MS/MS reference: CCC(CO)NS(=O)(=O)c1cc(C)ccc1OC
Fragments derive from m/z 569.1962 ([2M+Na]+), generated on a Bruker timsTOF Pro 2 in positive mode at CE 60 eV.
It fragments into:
91.060  92; 103.022  49; 107.052  38; 121.068  46; 122.061  57
185.026  57 C8H9O3S+; 296.093  999 C12H19NNaO4S+
